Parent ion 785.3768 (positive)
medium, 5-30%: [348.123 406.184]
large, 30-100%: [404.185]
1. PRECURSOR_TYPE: [2M+Na]+
2. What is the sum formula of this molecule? C16H27N7O2S
3. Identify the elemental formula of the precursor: C32H54N14NaO4S2+
4. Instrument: Bruker timsTOF Pro 2
5. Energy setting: 40 eV
6. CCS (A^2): 280.7
